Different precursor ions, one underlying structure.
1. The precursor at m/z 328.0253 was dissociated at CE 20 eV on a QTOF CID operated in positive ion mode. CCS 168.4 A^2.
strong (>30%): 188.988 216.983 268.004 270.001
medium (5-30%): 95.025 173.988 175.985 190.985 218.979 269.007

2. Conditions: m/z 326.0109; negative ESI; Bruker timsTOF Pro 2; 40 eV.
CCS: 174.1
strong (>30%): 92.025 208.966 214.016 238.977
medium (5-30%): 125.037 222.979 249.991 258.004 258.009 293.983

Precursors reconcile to 327.0180 from 328.0253 as [M+H]+, 327.0182 from 326.0109 as [M-H]-.
formula	C13H11Cl2N3O3
fragments	from the [M+H]+ precursor, 268.004 C11H8Cl2N3O+, 216.983 C9H7Cl2O2+, 188.988 C8H7Cl2O+, 173.988 C7H6Cl2N+, 95.025 C4H3N2O+
smiles	COC(=O)C(NC(=O)c1cc[nH]n1)c1ccc(Cl)cc1Cl
